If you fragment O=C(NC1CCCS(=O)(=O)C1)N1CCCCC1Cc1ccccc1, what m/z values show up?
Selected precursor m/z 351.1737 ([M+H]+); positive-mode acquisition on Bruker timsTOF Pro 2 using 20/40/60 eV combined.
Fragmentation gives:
strong (>30%): 202.124
medium (5-30%): 91.055 117.070 184.113 351.174
weak (<5%): 84.082 131.086 156.082
Ion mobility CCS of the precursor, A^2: 178.9
